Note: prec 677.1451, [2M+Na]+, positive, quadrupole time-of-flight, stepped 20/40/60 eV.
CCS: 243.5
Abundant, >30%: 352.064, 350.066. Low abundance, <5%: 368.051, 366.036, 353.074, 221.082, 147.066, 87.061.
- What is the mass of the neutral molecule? 327.0775
- Deduce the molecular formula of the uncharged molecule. C17H14ClN3O2
- Which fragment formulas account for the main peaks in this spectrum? 350.066 C17H14ClN3NaO2+
- How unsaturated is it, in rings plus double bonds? 12
